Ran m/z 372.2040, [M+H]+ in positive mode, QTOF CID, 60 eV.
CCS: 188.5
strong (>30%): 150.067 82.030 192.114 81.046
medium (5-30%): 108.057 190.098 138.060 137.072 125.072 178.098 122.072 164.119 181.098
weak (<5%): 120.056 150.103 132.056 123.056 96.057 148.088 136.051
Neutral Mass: 371.1957
Formula: C19H25N5O3
Groups: amide; aniline nitrogen; morpholine; pyrrolidine; pyrimidine
Smiles: N1(C(=O)c2c(C)noc2CC)CCOC(c2ccnc(N3CCCC3)n2)C1
